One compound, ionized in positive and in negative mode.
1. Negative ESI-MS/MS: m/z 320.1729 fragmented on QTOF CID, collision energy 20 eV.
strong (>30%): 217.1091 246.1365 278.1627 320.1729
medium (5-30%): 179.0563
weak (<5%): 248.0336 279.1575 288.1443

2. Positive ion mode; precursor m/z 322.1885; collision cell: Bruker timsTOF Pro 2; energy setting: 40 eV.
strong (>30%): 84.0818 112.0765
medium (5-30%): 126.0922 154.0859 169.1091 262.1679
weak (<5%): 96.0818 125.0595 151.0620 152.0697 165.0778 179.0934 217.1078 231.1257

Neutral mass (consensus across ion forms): 321.1802 from 320.1729 as [M-H]-; 321.1812 from 322.1885 as [M+H]+
Q: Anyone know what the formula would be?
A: C15H23N5O3
Q: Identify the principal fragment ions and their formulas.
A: from the [M-H]- precursor, 278.1627 C13H20N5O2-, 246.1365 C12H16N5O-, 217.1091 C11H13N4O-, 179.0563 C7H7N4O2-
Q: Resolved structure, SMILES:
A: COc1ncnc(N(C)C)c1NC(=O)C1CCCN(C(C)=O)C1
Q: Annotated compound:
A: 1-acetyl-N-[4-(dimethylamino)-6-methoxypyrimidin-5-yl]piperidine-3-carboxamide
